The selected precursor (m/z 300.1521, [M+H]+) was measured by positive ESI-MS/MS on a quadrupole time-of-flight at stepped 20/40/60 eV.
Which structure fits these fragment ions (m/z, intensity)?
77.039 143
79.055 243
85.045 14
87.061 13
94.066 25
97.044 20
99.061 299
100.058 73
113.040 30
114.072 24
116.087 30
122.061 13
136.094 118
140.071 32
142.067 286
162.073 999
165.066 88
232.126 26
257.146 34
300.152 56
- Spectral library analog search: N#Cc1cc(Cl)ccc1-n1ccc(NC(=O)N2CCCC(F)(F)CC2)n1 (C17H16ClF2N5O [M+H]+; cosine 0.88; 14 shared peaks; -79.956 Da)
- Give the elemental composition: C14H19F2N3O2
- Proposed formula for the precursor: C14H20F2N3O2+
- Rings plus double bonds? 6
- SMILES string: Cc1noc(C2CC2)c1NC(=O)N1CCCC(F)(F)CC1
